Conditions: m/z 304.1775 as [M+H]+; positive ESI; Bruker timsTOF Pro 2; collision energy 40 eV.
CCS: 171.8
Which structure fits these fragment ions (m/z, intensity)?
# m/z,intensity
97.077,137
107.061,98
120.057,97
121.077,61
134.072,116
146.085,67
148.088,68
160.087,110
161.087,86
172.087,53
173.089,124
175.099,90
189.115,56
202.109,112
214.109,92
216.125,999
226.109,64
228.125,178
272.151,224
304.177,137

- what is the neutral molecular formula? C15H21N5O2
- Structural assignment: COCC1CN(c2ccc(-n3nc(C)cc3C)nn2)CCO1
